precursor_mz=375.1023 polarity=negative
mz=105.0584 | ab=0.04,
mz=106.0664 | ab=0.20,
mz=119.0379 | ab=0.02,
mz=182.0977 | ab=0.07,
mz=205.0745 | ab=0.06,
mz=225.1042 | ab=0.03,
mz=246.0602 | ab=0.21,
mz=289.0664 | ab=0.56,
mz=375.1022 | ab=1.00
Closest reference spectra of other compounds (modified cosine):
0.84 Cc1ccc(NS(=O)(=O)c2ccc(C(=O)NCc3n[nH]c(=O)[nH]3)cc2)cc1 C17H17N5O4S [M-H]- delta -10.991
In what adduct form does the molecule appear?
[M-H]-
Which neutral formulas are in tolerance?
C18H20N2O5S (+0.8 ppm), C15H18F2N2O7 (+3.6 ppm), C14H19F2N4O4P (-4.3 ppm), C12H18F2N8S2 (+8.5 ppm), C15H21F5O3S (-9.5 ppm); 137 CHNOPSFCl formulas within 10 ppm
Anyone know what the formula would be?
C18H20N2O5S
What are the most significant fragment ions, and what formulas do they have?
289.0664 C14H13N2O3S-, 246.0602 C13H12NO2S-, 106.0664 C7H8N-
Give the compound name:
2-methyl-3-({3-[(3-methylphenyl)sulfamoyl]phenyl}formamido)propanoic acid
Predicted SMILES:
Cc1cccc(NS(=O)(=O)c2cccc(C(=O)NCC(C)C(=O)O)c2)c1
Instrument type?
Bruker timsTOF Pro 2
Energy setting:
20/40/60 eV combined
CCS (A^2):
180.5
